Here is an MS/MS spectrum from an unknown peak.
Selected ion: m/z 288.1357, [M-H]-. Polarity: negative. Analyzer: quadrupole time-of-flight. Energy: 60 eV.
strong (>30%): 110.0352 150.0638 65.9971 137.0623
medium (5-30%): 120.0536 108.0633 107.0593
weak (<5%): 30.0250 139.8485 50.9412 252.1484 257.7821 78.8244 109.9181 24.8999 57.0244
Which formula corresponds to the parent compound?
C15H19N3O3
Annotation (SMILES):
O=C(NC1C2CCC(C2)C1C(=O)O)c1cnn(C2CC2)c1
